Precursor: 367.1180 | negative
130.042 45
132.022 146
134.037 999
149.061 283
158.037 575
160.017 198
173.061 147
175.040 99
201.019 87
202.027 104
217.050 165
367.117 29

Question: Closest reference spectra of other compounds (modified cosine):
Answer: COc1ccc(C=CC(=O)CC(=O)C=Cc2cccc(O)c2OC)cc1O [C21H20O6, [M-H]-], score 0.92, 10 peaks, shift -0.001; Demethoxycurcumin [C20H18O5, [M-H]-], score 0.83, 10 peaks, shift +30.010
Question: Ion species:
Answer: [M-H]-
Question: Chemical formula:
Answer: C21H20O6
Question: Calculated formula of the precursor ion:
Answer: C21H19O6-
Question: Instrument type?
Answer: Orbitrap ID-X, MSn scans merged into one pseudo-MS2
Question: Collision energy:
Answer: merged NCE 20/30/40/60
